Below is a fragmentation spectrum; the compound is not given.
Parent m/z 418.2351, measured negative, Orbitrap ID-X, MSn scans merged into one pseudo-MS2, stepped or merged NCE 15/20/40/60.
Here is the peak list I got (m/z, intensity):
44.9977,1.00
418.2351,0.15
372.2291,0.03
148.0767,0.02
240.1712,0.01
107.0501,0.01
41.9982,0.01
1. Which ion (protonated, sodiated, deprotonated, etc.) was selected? [M+HCOO]-
2. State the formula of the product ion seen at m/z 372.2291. C21H30N3O3-
3. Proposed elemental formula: C21H31N3O3
4. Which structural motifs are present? tertiary amine, urea, benzene ring, morpholine
5. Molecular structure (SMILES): O=C(NCC1(N2CCOCC2)CCCCC1)NC1COc2ccccc2C1
